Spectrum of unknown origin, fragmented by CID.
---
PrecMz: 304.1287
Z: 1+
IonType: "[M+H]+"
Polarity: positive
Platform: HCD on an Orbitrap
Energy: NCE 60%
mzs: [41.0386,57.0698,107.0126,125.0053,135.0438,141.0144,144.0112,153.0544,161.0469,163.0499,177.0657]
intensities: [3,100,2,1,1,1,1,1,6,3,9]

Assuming [M+H]+, subtracting the adduct gives 304.1287 - 1.0073 = 303.1214 Da for the neutral.
The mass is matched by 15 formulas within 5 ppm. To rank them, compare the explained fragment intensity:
C15H17N3O4 -1.6 ppm, 98%
C9H18N7O3P +1.8 ppm, 98%
C11H21F3NO3P +1.0 ppm, 91%
C8H23ClN5O3P -4.2 ppm, 88%
C14H20F2NO2P +4.8 ppm, 88%
Parsimony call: C15H17N3O4 (-1.6 ppm, RDBE 9) beats C9H18N7O3P, which covers the fragments equally but needs more heteroatom kinds.
What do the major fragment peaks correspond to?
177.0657 C9H9N2O2+, loss of C6H9NO2
163.0499 C8H7N2O2+, loss of C7H11NO2
57.0698 C4H9+, loss of C11H9N3O4; butyl cation
Our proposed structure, CC(C)(C)C(=O)Nc1nnc(-c2ccc3c(c2)OCCO3)o1, matches the formula C15H17N3O4.
